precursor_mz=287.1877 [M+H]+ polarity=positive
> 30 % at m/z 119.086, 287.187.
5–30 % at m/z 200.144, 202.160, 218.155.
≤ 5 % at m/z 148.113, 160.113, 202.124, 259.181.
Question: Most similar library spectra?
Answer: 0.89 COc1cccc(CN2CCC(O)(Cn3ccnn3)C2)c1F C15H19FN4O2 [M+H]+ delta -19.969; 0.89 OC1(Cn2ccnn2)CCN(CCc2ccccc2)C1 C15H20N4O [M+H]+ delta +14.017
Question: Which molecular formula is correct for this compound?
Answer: C16H22N4O
Question: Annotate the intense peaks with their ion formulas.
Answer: 218.155 C14H20NO+, 202.160 C14H20N+, 200.144 C14H18N+, 119.086 C9H11+
Question: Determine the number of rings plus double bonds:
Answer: 8
Question: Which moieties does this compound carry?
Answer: alcohol, tertiary amine, benzene ring, pyrrolidine
Question: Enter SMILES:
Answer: Cc1ccc(CCN2CCC(O)(Cn3ccnn3)C2)cc1
Question: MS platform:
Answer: Bruker timsTOF Pro 2
Question: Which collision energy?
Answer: 20 eV
Question: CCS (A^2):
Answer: 165.5
